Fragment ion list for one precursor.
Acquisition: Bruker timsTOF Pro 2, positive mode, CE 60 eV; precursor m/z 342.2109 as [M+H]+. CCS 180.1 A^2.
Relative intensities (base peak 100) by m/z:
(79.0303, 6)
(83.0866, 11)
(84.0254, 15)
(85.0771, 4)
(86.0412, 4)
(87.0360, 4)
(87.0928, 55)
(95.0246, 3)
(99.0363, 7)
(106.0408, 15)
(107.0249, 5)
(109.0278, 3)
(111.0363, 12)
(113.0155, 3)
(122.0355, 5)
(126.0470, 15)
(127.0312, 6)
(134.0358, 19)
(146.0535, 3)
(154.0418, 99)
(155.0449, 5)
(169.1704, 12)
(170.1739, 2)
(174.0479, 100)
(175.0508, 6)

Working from [M+H]+: M = 342.2109 - 1.0073 = 341.2036 Da.
23 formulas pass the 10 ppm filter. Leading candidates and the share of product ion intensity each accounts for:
C11H31N7OS2 +1.4 ppm, 45%
C16H25F2N5O +2.7 ppm, 97%
C10H27N7O6 +3.9 ppm, 44%
C13H32ClN5OS +5.9 ppm, 44%
C19H24FN5 +6.0 ppm, 86%
Second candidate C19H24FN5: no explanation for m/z 134.0358. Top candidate C16H25F2N5O: C6H4N3O+.
Fragment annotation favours C16H25F2N5O, with a +2.7 ppm error and RDBE of 6.
Annotated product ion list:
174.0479 C6H6F2N3O+, loss of C10H20N2
169.1704 C10H21N2+, loss of C6H5F2N3O
154.0418 C6H5FN3O+, loss of C10H21FN2
134.0358 C6H4N3O+, loss of C10H22F2N2
87.0928 C4H11N2+, loss of C12H15F2N3O
Proposed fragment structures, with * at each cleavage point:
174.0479 *C(=O)Nc1ccn(CC(F)F)n1
169.1704 *N1CCN(C2CCCCC2)CC1
87.0928 *N1CCN(*)CC1
Compound: n1c(NC(=O)N2CCN(C3CCCCC3)CC2)ccn1CC(F)F; Formula: C16H25F2N5O
